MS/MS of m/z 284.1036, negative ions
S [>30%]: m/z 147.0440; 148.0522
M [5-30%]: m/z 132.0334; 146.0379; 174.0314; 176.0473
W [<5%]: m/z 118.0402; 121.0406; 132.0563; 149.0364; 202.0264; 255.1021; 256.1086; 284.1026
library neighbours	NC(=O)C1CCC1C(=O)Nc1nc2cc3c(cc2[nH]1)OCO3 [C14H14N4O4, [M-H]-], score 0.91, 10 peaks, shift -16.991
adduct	[M-H]-
formula	C15H15N3O3
fragments	256.1086 C14H14N3O2-; 255.1021 C14H13N3O2-; 176.0473 C8H6N3O2-; 174.0314 C8H4N3O2-; 148.0522 C7H6N3O-; 146.0379 C7H4N3O-; 132.0563 C7H6N3-; 132.0334 C7H4N2O-
neutral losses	CO (carbon monoxide) to 256.1086
smiles	O=C(Nc1nc2cc3c(cc2[nH]1)OCO3)C1C2CCCC21
instrument	Bruker timsTOF Pro 2
collision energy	40 eV
ccs	168.4
